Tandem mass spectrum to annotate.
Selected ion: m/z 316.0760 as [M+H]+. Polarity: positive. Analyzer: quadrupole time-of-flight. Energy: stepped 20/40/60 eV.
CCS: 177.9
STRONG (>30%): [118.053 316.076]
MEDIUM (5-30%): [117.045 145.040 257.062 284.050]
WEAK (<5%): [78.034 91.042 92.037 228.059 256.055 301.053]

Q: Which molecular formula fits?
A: C15H13N3O3S
Q: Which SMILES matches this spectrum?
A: COC(=O)c1sc(NC(=O)c2ccc3nccn3c2)cc1C
